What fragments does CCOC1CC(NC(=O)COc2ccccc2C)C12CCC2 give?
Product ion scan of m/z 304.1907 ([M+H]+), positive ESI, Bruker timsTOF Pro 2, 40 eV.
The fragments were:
91.0550 999 C7H7+
121.0656 342 C8H9O+
77.0393 259 C6H5+
93.0708 218 C7H9+
122.0972 111 C8H12N+
95.0864 96 C7H11+
94.0671 95 C6H8N+
110.0969 70 C7H12N+
